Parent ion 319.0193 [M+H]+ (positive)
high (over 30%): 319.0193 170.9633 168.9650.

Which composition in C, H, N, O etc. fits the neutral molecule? C13H11BrN4O
Structure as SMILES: Cn1ncc2c(=O)n(Cc3ccccc3Br)cnc21
Instrument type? Bruker timsTOF Pro 2
Which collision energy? 20 eV
CCS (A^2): 158.1
